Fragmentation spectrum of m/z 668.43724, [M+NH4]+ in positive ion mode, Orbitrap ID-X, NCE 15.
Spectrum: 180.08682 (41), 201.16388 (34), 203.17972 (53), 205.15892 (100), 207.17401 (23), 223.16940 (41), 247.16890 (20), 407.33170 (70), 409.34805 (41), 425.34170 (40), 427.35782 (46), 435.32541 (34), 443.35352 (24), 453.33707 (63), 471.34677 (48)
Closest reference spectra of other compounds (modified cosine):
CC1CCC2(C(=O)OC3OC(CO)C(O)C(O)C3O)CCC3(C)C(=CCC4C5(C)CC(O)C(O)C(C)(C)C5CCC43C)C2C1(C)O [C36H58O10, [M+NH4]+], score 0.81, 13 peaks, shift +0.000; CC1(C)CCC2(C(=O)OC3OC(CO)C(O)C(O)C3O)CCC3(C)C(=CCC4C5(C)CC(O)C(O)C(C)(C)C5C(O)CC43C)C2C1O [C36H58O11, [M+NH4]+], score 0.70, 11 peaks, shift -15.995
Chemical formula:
C36H58O10
What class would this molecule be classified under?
Triterpenoids
From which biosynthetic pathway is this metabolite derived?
Terpenoids; Triterpenoids; Oleanane triterpenoids
Proposed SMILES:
CC1(C)CCC2(C(=O)OC3OC(CO)C(O)C(O)C3O)CCC3(C)C(=CCC4C5(C)CC(O)C(O)C(C)(C)C5CCC43C)C2C1O
What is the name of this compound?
Arjunetin
